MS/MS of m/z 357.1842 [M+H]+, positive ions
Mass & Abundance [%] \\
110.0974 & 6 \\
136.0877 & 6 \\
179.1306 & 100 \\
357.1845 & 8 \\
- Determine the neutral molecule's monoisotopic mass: 356.1761
- Candidate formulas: C18H21FN6O (+2.3 ppm), C18H29O5P (+4.7 ppm), C13H21F5N6 (+6.0 ppm), C15H25FN6OS (-7.1 ppm), C19H26F2O4 (-8.4 ppm); 56 CHNOPSFCl formulas within 10 ppm
- Molecular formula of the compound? C18H21FN6O
- Canonical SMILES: Cc1cc(-c2noc(CN3CCCC(Cn4cncn4)C3)n2)ccc1F
- Instrument: Bruker timsTOF Pro 2
- CE: stepped 20/40/60 eV
- CCS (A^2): 187.5
